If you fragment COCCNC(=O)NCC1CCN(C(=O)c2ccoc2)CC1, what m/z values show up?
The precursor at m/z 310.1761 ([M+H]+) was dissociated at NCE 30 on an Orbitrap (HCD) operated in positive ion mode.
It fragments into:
• picco 278.150: 6 C14H20N3O3+
• picco 235.107: 70 C12H15N2O3+
• picco 209.128: 34 C11H17N2O2+
• picco 192.102: 31 C11H14NO2+
• picco 105.069: 3
• picco 95.012: 43 C5H3O2+
• picco 76.075: 100 C3H10NO+
• picco 44.049: 46 C2H6N+
